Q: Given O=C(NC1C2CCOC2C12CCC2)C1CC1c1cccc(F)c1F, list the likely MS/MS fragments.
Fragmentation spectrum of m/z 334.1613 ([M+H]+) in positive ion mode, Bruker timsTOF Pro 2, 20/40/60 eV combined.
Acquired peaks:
	77.0390  6 C6H5+
	79.0547  13 C6H7+
	81.0703  8 C6H9+
	91.0547  14 C7H7+
	107.0859  6 C8H11+
	109.0653  6 C7H9O+
	109.1015  4 C8H13+
	127.0360  12 C7H5F2+
	133.0455  24
	136.1125  5 C9H14N+
	137.0968  51
	143.0297  5 C10H4F+
	151.0359  5 C9H5F2+
	153.0518  18 C9H7F2+
	154.1232  11 C9H16NO+
	163.0359  29 C10H5F2+
	181.0469  39 C10H7F2O+
	198.0736  13 C10H10F2NO+
	334.1617  100 C19H22F2NO2+
CCS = 178.8
